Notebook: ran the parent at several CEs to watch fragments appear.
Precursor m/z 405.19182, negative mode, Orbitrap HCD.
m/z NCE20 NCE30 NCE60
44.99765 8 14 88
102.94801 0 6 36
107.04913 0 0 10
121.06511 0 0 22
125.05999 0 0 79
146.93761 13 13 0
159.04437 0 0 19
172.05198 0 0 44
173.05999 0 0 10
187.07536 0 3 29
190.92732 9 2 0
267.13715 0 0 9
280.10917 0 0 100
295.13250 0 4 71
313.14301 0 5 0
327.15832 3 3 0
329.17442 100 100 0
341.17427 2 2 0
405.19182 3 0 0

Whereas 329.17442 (C20H25O4-) is the most intense fragment under gentle conditions, 280.10917 (C18H16O3-) prevails under harsh ones.
Q: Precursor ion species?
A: [M+HCOO]-
Q: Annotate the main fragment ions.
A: 329.17442 C20H25O4-, 295.13250 C19H19O3-, 280.10917 C18H16O3-, 187.07536 C12H11O2-, 172.05198 C11H8O2-, 159.04437 C10H7O2-, 125.05999 C7H9O2-, 121.06511 C8H9O-
Q: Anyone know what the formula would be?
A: C21H28O5
Q: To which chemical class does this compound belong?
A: Steroids and steroid derivatives / Hydroxysteroids
Q: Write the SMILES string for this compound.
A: CC12C=CC(=O)C=C1CCC1C2C(O)CC2(C)C1CCC2(O)C(=O)CO
Q: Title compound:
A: prednisolone
